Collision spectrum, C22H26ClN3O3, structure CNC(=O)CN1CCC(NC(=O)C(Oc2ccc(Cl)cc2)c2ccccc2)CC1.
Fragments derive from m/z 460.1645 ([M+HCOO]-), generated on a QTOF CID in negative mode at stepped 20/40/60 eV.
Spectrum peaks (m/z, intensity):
105.0340 (2) C7H5O- | 111.0000 (9) C6H4Cl- | 126.0112 (27)
126.9951 (21) C6H4ClO- | 153.1028 (2) C8H13N2O- | 196.1090 (19) C9H14N3O2-
217.0432 (3) C13H10ClO- | 280.1223 (87) C14H19ClN3O- | 414.1592 (100) C22H25ClN3O3-
Ion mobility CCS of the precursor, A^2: 213.4
